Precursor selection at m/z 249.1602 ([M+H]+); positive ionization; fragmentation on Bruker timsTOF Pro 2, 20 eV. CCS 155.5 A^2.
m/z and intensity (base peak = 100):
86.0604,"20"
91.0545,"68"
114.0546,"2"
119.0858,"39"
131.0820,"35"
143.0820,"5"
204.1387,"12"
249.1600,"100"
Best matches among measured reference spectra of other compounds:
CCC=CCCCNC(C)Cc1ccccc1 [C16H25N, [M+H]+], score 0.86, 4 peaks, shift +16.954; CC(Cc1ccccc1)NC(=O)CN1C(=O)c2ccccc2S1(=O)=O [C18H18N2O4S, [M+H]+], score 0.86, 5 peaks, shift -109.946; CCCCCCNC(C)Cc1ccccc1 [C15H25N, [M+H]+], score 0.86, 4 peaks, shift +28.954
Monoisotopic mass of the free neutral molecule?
248.1525
Top-ranked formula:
C14H20N2O2
Q: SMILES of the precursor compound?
CC(CN1CCOC(C(N)=O)C1)c1ccccc1
